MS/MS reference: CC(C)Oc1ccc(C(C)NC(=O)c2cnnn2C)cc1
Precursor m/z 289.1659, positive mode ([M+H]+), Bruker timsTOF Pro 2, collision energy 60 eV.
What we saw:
77.039 100 C6H5+
84.056 76 C3H6N3+
91.054 59 C7H7+
93.070 33 C7H9+
102.047 3 C8H6+
103.054 74 C8H7+
121.065 67 C8H9O+
127.062 13 C4H7N4O+
